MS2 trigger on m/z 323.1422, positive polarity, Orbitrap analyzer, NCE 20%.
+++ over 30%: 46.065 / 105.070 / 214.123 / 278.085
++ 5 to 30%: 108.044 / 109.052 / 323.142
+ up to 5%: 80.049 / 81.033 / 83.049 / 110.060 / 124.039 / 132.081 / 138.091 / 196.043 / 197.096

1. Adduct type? [M+H]+
2. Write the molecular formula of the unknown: C16H22N2O3S
3. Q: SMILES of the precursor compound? CN(C)C(CNS(=O)(=O)CCc1ccccc1)c1ccco1
